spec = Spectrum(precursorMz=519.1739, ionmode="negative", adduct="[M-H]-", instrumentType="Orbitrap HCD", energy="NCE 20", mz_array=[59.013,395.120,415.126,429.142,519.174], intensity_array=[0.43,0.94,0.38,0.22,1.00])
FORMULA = C26H27F3N2O6
NAME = Tezacaftor
SMILES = CC(C)(CO)c1cc2cc(NC(=O)C3(c4ccc5c(c4)OC(F)(F)O5)CC3)c(F)cc2n1CC(O)CO
